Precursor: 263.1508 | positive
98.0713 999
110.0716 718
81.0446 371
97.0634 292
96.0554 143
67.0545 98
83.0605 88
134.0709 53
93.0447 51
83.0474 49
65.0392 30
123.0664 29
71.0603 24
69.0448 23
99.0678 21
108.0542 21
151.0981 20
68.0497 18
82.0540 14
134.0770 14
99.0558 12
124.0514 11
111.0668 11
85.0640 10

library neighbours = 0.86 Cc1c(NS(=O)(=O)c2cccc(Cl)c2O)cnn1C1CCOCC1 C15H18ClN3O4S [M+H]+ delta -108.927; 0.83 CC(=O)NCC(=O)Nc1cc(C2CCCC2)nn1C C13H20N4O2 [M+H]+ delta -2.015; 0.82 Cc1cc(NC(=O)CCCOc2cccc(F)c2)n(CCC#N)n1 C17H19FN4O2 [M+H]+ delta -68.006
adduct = [M+H]+
formula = C13H18N4O2
fragments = 134.0709 C7H8N3+, 110.0716 C5H8N3+, 98.0713 C4H8N3+, 97.0634 C6H9O+, 96.0554 C4H6N3+, 83.0605 C4H7N2+, 81.0446 C4H5N2+, 67.0545 C5H7+
smiles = N(C(=O)C1CCOCC1)c1cc(C)nn1CCC#N
name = N-[1-(2-cyanoethyl)-3-methyl-1H-pyrazol-5-yl]oxane-4-carboxamide
instrument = Bruker timsTOF Pro 2
collision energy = 60 eV
ccs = 162.6
